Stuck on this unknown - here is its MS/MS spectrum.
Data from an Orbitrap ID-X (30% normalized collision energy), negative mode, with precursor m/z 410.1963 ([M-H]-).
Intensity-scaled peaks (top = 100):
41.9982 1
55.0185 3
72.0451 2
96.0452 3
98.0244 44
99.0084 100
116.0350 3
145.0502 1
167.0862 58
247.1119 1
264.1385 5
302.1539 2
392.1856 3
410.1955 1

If [M-H]- is correct, the neutral compound is 410.1963 + 1.0073 = 411.2036 Da.
Accurate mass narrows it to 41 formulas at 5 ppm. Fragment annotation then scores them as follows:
C18H30N5O4P +0.1 ppm, 97%
C17H26FN7O4 +1.3 ppm, 100%
C24H29NO5 -2.4 ppm, 100%
C17H29N7O3S -4.1 ppm, 100%
C20H25N7O3 +4.1 ppm, 98%
Candidate C24H29NO5 preferred (-2.4 ppm, RDBE 11); candidates such as C17H26FN7O4 achieve the same coverage only with more heteroatom kinds.
Proposed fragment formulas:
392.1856 C24H26NO4-, loss of water (H2O)
264.1385 C18H18NO-, loss of C6H10O4
167.0862 C13H11-, loss of C11H17NO5
116.0350 C4H6NO3-, loss of C20H22O2
99.0084 C4H3O3-, loss of C20H25NO2
98.0244 C4H4NO2-, loss of C20H24O3
55.0185 C3H3O-, loss of C21H25NO4
Product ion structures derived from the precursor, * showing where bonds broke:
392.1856 *C(=O)CCC(=O)NC(Cc1ccc(-c2ccccc2)cc1)CC(C)C(=O)OCC
167.0862 *Cc1ccc(-c2ccccc2)cc1
116.0350 *NC(=O)CCC(=O)O
99.0084 *C(=O)CCC(=O)O
Record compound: Sacubitril [C24H29NO5] CCOC(=O)C(C)CC(Cc1ccc(-c2ccccc2)cc1)NC(=O)CCC(=O)O
Closely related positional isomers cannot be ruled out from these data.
